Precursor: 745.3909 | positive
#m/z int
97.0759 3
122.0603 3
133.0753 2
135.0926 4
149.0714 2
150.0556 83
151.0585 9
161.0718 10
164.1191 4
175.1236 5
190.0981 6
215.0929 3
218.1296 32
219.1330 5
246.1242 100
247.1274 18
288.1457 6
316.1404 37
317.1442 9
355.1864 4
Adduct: [2M+H]+
Formula: C18H24N6O3
Fragments: 316.1404 C15H18N5O3+, 246.1242 C13H16N3O2+, 218.1296 C12H16N3O+, 161.0718 C9H9N2O+, 150.0556 C8H8NO2+
Groups: amide, lactam, pyrazole
Smiles: CCc1nnc(CNC(=O)C2CC(=O)N(C3CC3)C2c2cnn(C)c2C)o1
Instrument: Bruker timsTOF Pro 2
Collision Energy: 60 eV
Ccs: 273.0
